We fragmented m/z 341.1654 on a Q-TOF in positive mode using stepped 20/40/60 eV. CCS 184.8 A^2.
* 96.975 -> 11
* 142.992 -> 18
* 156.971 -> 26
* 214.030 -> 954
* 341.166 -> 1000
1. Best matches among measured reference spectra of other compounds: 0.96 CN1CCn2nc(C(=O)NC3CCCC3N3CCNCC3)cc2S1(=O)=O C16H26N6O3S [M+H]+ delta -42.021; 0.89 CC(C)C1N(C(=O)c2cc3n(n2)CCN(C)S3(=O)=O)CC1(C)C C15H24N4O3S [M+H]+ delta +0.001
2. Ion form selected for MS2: [M+H]+
3. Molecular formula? C15H24N4O3S
4. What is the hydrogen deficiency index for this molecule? 6
5. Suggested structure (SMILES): C1CN(C)S(=O)(=O)c2cc(C(=O)N3CCC(CC(C)C)C3)nn21
